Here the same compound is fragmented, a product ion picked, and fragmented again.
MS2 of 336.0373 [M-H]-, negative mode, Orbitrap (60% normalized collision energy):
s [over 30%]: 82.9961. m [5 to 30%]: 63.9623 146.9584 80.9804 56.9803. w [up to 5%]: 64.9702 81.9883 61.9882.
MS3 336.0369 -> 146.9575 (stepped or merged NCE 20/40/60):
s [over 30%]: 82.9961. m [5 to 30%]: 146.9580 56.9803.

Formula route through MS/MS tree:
C15H14NO4S2- -(C11H11NO2)-> C4H3O2S2-
1. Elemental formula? C15H15NO4S2
2. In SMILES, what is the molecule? O=C(O)c1cc(S(=O)(=O)N(Cc2ccccc2)C2CC2)cs1
